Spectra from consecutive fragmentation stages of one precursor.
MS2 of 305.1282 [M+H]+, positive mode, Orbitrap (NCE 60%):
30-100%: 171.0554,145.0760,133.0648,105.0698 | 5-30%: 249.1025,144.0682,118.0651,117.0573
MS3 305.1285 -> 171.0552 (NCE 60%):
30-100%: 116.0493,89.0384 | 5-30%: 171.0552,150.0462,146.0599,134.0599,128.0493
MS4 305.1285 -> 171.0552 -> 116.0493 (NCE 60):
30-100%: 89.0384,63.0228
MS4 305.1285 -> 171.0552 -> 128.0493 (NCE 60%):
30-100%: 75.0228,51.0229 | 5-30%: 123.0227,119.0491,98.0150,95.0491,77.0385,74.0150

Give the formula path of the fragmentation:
C19H17N2O2+ -(C9H10O)-> C10H7N2O+ -(C2HNO)-> C8H6N+
C19H17N2O2+ -(C9H10O)-> C10H7N2O+ -(CHNO)-> C9H6N+
Formula	C19H16N2O2
Smiles	c1ccc2c(c1)OCCC2C(=O)Nc1cnc2ccccc2c1
